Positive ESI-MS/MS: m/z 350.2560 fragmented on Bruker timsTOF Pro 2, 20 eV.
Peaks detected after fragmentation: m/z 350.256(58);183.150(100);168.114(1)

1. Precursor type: [M+H]+
2. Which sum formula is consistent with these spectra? C18H31N5O2
3. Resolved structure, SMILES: Cc1noc(C2CCN(C(=O)NCC3CCN(CC(C)C)C3)CC2)n1
